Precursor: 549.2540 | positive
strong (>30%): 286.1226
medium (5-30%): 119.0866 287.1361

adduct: [2M+Na]+
neutral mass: 263.1322
formula: C15H18FNO2
precursor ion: C30H36F2N2NaO4+
smiles: O=C(N1CC(O)C1)C1(c2ccc(F)cc2)CCCC1
instrument: Bruker timsTOF Pro 2
collision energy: 40 eV
ccs: 233.5
